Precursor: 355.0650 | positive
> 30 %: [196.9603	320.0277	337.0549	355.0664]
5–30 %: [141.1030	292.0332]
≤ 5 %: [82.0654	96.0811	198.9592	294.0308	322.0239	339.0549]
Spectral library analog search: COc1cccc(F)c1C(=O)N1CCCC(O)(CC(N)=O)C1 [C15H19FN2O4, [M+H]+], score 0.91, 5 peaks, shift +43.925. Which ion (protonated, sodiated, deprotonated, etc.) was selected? [M+H]+. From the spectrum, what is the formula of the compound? C15H19BrN2O3. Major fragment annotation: 337.0549 C15H18BrN2O2+; 320.0277 C15H15BrNO2+; 196.9603 C8H6BrO+. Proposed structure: Cc1c(Br)cccc1C(=O)N1CCCC(O)(CC(N)=O)C1. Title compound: 2-[1-(3-bromo-2-methylbenzoyl)-3-hydroxypiperidin-3-yl]acetamide. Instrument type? Bruker timsTOF Pro 2. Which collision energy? 20 eV. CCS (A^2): 170.0.
